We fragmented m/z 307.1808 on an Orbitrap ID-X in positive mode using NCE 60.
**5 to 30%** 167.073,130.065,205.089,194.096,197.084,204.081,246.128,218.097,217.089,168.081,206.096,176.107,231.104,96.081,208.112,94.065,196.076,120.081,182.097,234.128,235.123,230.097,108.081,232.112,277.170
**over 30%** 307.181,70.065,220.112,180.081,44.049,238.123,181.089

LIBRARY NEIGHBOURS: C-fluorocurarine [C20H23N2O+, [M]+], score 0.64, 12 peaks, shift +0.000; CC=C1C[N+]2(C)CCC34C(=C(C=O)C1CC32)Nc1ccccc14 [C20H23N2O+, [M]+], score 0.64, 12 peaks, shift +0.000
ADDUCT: [M+H]+
CANDIDATE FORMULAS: C12H24ClFN6 (+0.1 ppm), C20H22N2O (+1.0 ppm), C7H21F3N8O2 (-1.4 ppm), C10H23FN8S (-5.0 ppm); 10 CHNOPSFCl formulas within 5 ppm
FORMULA: C20H22N2O
CLASS: Indoles
NP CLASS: Alkaloids / Tryptophan alkaloids / Corynanthe type
SMILES: C=CC12CN(C)C3CC14C(=Nc1ccccc14)C1CC2C3CO1
NAME: Koumine
MAIN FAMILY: Gelsemiaceae
